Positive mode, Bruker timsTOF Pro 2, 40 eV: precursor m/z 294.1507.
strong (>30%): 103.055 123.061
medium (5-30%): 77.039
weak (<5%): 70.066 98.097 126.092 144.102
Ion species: [M+H]+. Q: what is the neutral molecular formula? C16H20FNO3. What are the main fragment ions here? 123.061 C8H8F+; 103.055 C8H7+; 77.039 C6H5+. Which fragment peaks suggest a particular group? 77.039 = phenyl. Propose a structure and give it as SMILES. CC(CN(C(=O)C(C)c1ccccc1F)C1CC1)C(=O)O.
